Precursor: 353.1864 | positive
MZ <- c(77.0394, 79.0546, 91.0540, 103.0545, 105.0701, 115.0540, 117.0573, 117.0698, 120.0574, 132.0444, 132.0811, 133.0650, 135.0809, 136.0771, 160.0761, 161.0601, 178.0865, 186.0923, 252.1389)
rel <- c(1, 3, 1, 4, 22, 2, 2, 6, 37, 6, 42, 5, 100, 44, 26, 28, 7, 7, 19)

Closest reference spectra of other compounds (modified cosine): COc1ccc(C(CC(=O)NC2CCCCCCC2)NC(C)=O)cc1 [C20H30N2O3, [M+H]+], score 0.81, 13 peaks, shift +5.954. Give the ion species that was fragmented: [M+H]+. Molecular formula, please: C21H24N2O3. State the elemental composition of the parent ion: C21H25N2O3+. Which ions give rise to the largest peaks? 252.1389 C17H18NO+; 161.0601 C10H9O2+; 160.0761 C10H10NO+; 136.0771 C8H10NO+; 135.0809 C9H11O+; 132.0811 C9H10N+; 120.0574 C8H8O+; 105.0701 C8H9+. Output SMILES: COc1ccc(C(CC(=O)Nc2ccc3c(c2)CCC3)NC(C)=O)cc1. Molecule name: N-(2,3-dihydro-1H-inden-5-yl)-3-acetamido-3-(4-methoxyphenyl)propanamide. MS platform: Bruker timsTOF Pro 2. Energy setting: 40 eV. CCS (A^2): 196.8.
